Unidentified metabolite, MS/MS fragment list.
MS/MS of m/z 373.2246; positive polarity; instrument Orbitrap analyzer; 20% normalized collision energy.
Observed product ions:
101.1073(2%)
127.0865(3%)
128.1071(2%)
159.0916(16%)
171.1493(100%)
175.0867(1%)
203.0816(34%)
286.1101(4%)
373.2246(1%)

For [M+H]+ the neutral molecule weighs 373.2246 - 1.0073 = 372.2173.
Q: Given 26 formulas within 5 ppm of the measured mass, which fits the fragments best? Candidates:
C13H28N10OS +1.3 ppm, 97%
C20H28N4O3 +3.2 ppm, 97%
C10H26F2N10O3 +4.3 ppm, 87%
Tie-break: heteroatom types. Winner C20H28N4O3 (+3.2 ppm, RDBE 9); runner-up C13H28N10OS needs more element kinds.
Diagnostic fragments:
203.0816 C11H11N2O2+, loss of C9H18N2O
171.1493 C9H19N2O+, loss of C11H10N2O2
159.0916 C10H11N2+, loss of C10H18N2O3
Substructure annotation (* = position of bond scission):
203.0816 *C(=O)Nc1ccccc1N1CCCC1=O
171.1493 *N1CCCN(C(=O)C(C)C)CC1
In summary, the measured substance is CC(C)C(=O)N1CCCN(C(=O)Nc2ccccc2N2CCCC2=O)CC1, of composition C20H28N4O3.
